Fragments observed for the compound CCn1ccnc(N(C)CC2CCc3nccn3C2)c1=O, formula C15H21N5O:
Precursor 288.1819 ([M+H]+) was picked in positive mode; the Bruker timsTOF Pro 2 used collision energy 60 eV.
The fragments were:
69.0448 1000,
119.0607 855,
97.0399 788,
125.0717 783,
135.0923 711,
138.0666 558,
81.0451 522,
120.0680 421,
121.0766 375,
107.0603 329,
82.0522 284,
133.0763 277,
166.0972 261,
106.0528 211,
124.0505 194,
95.0610 184,
97.0767 171,
111.0556 155,
94.0655 107,
122.0738 104
